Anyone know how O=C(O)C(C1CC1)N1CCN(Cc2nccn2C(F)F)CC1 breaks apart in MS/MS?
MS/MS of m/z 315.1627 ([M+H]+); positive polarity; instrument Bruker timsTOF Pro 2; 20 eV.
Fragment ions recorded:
# mass/charge  Int.
98.084  7
153.139  6
197.129  100
269.158  2
315.163  20
